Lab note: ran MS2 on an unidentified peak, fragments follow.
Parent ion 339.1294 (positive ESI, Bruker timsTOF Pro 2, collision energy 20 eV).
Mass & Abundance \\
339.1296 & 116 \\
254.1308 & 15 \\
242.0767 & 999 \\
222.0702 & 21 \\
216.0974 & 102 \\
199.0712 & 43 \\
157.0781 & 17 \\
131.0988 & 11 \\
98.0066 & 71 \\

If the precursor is [M+H]+, then M = 339.1294 - 1.0073 = 338.1221 Da.
How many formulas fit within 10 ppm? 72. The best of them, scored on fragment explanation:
C12H20F2N4O3S -0.9 ppm, 100%
C16H23N2O2PS +1.0 ppm, 100%
C15H19FN4O2S +2.5 ppm, 100%
C14H21ClF2N2O3 +3.7 ppm, 100%
The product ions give C15H19FN4O2S and C12H20F2N4O3S the same support; formula: C15H19FN4O2S (+2.5 ppm, RDBE 8).
Candidate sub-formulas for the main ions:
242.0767 C10H13FN3OS+, loss of C5H7NO
216.0974 C9H15FN3S+, loss of C6H5NO2
199.0712 C9H12FN2S+, loss of C6H8N2O2
The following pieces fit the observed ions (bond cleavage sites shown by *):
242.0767 *C(=O)NCC1CC(F)CN1Cc1nccs1
216.0974 *NCC1CC(F)CN1Cc1nccs1
199.0712 *CC1CC(F)CN1Cc1nccs1
Our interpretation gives 3-{[(2S,4S)-4-fluoro-1-[(1,3-thiazol-2-yl)methyl]pyrrolidin-2-yl]methyl}-1-[(furan-3-yl)methyl]urea (C15H19FN4O2S): O=C(NCc1ccoc1)NCC1CC(F)CN1Cc1nccs1
